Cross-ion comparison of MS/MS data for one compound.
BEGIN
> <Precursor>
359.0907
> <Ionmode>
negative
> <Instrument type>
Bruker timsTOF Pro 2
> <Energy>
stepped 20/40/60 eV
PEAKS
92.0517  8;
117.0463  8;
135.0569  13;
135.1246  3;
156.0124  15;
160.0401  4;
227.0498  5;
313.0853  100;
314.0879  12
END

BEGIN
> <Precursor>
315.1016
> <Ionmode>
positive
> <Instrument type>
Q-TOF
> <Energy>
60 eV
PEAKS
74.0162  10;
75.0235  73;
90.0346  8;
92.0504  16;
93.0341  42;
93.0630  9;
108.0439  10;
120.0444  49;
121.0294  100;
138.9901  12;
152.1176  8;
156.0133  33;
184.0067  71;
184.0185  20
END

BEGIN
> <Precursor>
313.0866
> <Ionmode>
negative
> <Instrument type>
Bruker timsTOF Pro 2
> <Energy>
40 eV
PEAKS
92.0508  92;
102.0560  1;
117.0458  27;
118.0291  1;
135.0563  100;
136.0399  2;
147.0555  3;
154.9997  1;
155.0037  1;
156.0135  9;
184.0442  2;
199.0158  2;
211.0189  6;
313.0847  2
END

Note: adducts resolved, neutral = 314.0925 from 359.0907 as [M+HCOO]-, 314.0943 from 315.1016 as [M+H]+, 314.0939 from 313.0866 as [M-H]-.
Q: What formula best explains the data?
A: C13H18N2O5S
Q: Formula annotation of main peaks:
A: from the [M+H]+ precursor, 184.0067 C7H6NO3S+, 156.0133 C6H6NO2S+, 120.0444 C7H6NO+, 92.0504 C6H6N+, 75.0235 C6H3+
Q: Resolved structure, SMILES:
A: CCOC(=O)C(C)CNC(=O)c1ccc(S(N)(=O)=O)cc1
